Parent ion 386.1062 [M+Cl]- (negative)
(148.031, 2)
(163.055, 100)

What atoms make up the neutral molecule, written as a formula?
C15H21N5O3S
Interpreted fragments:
163.055 C5H11N2O2S-
Structure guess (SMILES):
S(C)(=O)(=O)NC1CCN(C(=O)NCCc2cn3ccccc3n2)C1
MS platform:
Bruker timsTOF Pro 2
Which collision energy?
40 eV
Collision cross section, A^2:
186.6
